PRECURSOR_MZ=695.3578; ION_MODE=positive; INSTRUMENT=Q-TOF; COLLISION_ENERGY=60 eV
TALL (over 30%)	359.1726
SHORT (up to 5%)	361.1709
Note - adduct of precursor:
[2M+Na]+
Enter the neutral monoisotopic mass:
336.1838
What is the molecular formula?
C21H24N2O2
Write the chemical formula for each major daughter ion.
359.1726 C21H24N2NaO2+
